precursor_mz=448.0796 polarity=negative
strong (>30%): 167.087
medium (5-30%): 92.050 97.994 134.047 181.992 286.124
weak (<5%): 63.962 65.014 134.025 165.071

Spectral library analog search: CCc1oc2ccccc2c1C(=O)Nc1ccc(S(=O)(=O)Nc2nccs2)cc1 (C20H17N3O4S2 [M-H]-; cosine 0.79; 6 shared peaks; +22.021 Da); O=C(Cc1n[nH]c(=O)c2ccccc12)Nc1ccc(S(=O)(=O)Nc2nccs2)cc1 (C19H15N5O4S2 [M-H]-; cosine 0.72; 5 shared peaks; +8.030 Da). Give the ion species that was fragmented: [M-H]-. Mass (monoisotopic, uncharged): 449.0868. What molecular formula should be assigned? C23H19N3O3S2. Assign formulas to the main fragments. 286.124 C20H16NO-, 167.087 C13H11-, 92.050 C6H6N-. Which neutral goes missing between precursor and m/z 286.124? C3H2N2O2S2. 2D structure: O=C(Nc1ccc(S(=O)(=O)Nc2nccs2)cc1)C(c1ccccc1)c1ccccc1. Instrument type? Orbitrap ID-X. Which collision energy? 60% (normalized).
